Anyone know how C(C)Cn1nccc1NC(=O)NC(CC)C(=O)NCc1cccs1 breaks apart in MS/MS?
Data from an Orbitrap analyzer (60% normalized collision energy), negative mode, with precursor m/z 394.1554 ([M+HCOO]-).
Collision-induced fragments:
mz[223.053]=9
mz[197.074]=44
mz[194.014]=16
mz[163.087]=5
mz[161.071]=2 [C7H7N5-]
mz[124.087]=6
mz[118.032]=4
mz[113.071]=3
mz[111.056]=10
mz[97.004]=9
mz[82.995]=100
mz[82.040]=35
mz[41.998]=44 [CNO-]
